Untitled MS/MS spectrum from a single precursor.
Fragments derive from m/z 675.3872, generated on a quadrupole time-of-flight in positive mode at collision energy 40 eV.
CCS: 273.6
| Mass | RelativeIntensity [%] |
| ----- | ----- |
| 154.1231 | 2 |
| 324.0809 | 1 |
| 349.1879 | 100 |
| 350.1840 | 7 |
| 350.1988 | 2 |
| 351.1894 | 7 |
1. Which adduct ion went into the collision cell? [2M+Na]+
2. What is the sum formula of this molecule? C20H26N2O2
3. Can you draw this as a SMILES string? CC(C)C(O)CC(=O)N1CCC(c2cccc3cnccc23)CC1
